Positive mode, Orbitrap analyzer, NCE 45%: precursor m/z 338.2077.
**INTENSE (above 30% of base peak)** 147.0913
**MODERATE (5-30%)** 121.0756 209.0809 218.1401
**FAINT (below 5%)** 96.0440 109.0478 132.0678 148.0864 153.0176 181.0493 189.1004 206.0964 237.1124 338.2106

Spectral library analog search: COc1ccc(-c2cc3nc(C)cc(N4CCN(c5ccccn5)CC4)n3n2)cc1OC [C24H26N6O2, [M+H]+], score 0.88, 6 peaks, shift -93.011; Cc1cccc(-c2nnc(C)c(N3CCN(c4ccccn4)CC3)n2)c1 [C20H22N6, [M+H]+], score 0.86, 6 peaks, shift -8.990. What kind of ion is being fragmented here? [M+H]+. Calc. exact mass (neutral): 337.2015. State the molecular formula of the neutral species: C18H23N7. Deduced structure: c1cccc(N2CCN(c3c(CCC)c(C)nc4ncnn34)CC2)n1. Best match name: 1-{5-METHYL-6-PROPYL-[1,2,4]TRIAZOLO[1,5-A]PYRIMIDIN-7-YL}-4-(PYRIDIN-2-YL)PIPERAZINE.
